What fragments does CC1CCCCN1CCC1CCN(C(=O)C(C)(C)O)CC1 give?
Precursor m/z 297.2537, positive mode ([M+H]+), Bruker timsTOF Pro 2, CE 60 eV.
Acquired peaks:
112.1123	100% [C7H14N+]
110.0963	7% [C7H12N+]
152.1434	7% [C10H18N+]
82.0649	7% [C5H8N+]
96.0807	6% [C6H10N+]
84.0806	6% [C5H10N+]
70.0645	5% [C4H8N+]
124.1127	4% [C8H14N+]
67.0537	4% [C5H7+]
81.0698	3% [C6H9+]
95.0855	3% [C7H11+]
83.0855	3% [C6H11+]
100.1123	3% [C6H14N+]
80.0490	2% [C5H6N+]
CCS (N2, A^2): 166.7
